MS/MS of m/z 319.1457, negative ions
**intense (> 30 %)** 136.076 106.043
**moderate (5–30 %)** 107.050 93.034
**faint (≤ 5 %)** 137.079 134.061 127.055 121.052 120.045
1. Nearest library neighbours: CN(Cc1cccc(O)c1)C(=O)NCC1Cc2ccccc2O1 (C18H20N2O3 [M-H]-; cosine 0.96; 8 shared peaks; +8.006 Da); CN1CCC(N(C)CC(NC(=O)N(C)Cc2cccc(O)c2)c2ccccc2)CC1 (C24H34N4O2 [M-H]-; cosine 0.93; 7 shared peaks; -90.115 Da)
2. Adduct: [M-H]-
3. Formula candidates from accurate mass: C11H22FN6O2P (+1.2 ppm), C20H20N2O2 (+1.6 ppm), C15H21ClN6 (+4.2 ppm), C9H22F2N4O6 (+7.0 ppm), C17H24N2O2S (-9.0 ppm); 35 CHNOPSFCl formulas within 10 ppm
4. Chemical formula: C20H20N2O2
5. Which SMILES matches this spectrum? CN(Cc1cccc(O)c1)C(=O)NCc1cccc2ccccc12
6. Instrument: Bruker timsTOF Pro 2
7. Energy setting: 40 eV
8. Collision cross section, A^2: 178.3
